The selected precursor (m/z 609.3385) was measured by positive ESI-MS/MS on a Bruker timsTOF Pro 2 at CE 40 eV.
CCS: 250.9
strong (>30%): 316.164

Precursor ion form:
[2M+Na]+
Identify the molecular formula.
C15H23N3O3
Peak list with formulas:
316.164 C15H23N3NaO3+
